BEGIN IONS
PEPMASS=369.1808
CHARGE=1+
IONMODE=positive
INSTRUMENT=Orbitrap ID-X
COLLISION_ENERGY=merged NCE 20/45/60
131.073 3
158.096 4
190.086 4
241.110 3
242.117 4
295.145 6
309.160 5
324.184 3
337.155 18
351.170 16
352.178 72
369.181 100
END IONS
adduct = [M+H]+
formula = C21H24N2O4
class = Organoheterocyclic compounds > Quinolines and derivatives > Hydroquinolines
smiles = COc1cc2c(cc1OC)N1C(=O)CC34C=CC[N+]5([O-])CCC2C(CC3)C145
